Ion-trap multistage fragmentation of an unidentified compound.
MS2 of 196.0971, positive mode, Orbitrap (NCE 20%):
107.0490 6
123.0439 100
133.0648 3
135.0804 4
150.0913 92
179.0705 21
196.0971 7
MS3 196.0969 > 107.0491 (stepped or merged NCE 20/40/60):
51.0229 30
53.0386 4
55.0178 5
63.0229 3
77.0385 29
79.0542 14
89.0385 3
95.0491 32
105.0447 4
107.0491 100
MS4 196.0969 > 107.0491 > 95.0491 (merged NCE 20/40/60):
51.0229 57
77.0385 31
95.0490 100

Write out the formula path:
C10H14NO3+ -(C3H7NO2)-> C7H7O+ -(C)-> C6H7O+
1. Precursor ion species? [M+H]+
2. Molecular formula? C10H13NO3
3. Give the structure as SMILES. c1cc(O)ccc1CC(C)(N)C(=O)O
4. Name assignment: Metyrosine
